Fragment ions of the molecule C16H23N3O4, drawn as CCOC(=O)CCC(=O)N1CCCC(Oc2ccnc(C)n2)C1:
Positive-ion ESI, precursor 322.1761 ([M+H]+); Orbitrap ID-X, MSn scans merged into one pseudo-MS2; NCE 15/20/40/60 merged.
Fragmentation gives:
45.0335 <36> C2H5O+, 55.0178 <235> C3H3O+, 55.0542 <35> C4H7+, 56.0494 <123> C3H6N+, 67.0541 <43> C5H7+, 73.0283 <293> C3H5O2+, 84.0443 <25> C4H6NO+, 84.0807 <823> C5H10N+, 101.0233 <546> C4H5O3+, 111.0552 <29> C5H7N2O+, 129.0546 <274> C6H9O3+, 138.0913 <186> C8H12NO+, 166.0862 <85> C9H12NO2+, 184.0970 <159> C9H14NO3+, 212.1283 <999> C11H18NO3+, 322.1767 <36> C16H24N3O4+
